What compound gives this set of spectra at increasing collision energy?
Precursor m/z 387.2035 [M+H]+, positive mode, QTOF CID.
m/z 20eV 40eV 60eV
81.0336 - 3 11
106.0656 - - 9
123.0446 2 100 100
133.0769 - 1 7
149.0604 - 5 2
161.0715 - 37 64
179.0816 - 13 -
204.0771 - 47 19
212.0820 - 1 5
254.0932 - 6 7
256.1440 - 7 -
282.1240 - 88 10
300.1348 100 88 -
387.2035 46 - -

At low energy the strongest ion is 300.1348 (C16H18N3O3+), but at high energy 123.0446 (C7H7O2+) outgrows it.
Formula	C20H26N4O4
Smiles	Cc1cc(C(=O)NCC2CCn3ncc(C(=O)N4CCOCC4)c3C2)c(C)o1
